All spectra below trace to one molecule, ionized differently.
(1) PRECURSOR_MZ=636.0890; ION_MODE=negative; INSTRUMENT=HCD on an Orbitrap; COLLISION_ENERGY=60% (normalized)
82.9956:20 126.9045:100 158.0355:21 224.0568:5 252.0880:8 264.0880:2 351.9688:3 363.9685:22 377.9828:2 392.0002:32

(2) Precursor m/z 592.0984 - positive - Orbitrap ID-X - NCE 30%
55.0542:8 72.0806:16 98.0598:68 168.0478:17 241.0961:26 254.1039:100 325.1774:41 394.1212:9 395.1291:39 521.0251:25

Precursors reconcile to 591.0908 from 636.0890 as [M+HCOO]-; 591.0911 from 592.0984 as [M+H]+.
- MolecularFormula: C23H26IN7O2S
- Which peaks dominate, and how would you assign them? from the [M+HCOO]- precursor, 126.9045 I-; 82.9956 C4H3S-
- Translate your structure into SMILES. O=C(NCCCNc1nc(Nc2cccc(NC(=O)N3CCCC3)c2)ncc1I)c1cccs1
